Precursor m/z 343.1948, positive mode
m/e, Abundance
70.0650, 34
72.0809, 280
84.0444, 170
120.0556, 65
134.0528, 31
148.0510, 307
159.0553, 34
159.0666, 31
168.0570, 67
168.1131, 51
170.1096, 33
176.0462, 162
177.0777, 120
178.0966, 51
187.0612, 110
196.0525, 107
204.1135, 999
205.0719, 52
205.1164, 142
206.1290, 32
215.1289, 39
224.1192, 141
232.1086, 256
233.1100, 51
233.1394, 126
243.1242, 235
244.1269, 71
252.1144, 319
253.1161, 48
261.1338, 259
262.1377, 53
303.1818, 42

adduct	[M+H]+
formula	C16H24F2N4O2
fragments	252.1144 C12H15FN3O2+; 204.1135 C11H14N3O+; 72.0809 C4H10N+
groups	amide, lactam, pyrazole
smiles	CC(C)Cn1cc(NC(=O)C2CC(=O)N(C(C)C)C2)c(C(F)F)n1
instrument	Bruker timsTOF Pro 2
collision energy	40 eV
ccs	187.5
